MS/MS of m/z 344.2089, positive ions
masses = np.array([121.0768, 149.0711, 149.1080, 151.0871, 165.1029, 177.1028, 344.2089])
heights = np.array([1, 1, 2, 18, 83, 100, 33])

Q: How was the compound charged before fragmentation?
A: [M+H]+
Q: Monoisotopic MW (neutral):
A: 343.2008
Q: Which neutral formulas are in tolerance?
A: C15H26FN5O3 (-1.0 ppm), C18H25N5O2 (+2.3 ppm), C14H31ClFN3O3 (-6.3 ppm); 28 CHNOPSFCl formulas within 10 ppm
Q: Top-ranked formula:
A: C18H25N5O2
Q: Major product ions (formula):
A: 177.1028 C10H13N2O+; 165.1029 C9H13N2O+; 151.0871 C8H11N2O+
Q: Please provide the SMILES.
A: CC(C)Cn1cc(C(=O)NCc2cccnc2N2CCOCC2)cn1
Q: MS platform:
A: Bruker timsTOF Pro 2
Q: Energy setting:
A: 20 eV
Q: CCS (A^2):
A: 193.1
